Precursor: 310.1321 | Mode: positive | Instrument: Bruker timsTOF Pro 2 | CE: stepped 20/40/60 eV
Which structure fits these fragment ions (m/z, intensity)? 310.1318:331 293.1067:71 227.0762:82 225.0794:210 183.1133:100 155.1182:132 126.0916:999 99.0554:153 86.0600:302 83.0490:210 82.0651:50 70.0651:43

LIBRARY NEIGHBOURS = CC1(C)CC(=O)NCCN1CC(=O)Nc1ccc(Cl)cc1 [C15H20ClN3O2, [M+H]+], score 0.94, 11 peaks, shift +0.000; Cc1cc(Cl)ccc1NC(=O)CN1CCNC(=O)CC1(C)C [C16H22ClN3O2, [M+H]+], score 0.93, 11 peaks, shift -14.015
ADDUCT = [M+H]+
FORMULA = C15H20ClN3O2
SMILES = CC1(C)CC(=O)NCCN1CC(=O)Nc1cccc(Cl)c1
NAME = N-(3-chlorophenyl)-2-(7,7-dimethyl-5-oxo-1,4-diazepan-1-yl)acetamide
